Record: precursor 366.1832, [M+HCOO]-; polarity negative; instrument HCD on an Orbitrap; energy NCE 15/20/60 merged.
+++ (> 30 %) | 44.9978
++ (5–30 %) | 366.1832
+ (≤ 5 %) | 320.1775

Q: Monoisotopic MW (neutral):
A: 321.1853
Q: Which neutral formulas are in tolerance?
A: C17H24FN3O2 (-0.8 ppm), C10H24FN9S (-2.9 ppm), C19H28ClNO (-2.9 ppm), C10H21F2N9O (+4.0 ppm), C12H27N5O3S (+4.8 ppm); 10 CHNOPSFCl formulas within 5 ppm
Q: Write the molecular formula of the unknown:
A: C17H24FN3O2
Q: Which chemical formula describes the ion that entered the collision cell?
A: C18H25FN3O4-
Q: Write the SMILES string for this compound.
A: O=C(NCc1ccc(F)cc1)NCC1(N2CCOCC2)CCC1
